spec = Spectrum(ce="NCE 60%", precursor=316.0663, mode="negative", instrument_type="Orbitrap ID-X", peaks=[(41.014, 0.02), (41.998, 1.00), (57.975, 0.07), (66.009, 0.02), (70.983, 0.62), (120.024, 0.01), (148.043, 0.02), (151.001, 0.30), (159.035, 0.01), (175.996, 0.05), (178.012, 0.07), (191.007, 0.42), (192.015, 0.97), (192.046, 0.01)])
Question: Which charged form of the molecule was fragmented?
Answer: [M-H]-
Question: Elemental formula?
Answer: C14H12FN5OS
Question: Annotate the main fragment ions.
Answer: 192.015 C9H5FN2S-, 191.007 C9H4FN2S-, 178.012 C9H5FNS-
Question: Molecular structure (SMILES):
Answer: CC(=NNc1nc(-c2ccc(F)cc2)cs1)c1nonc1C
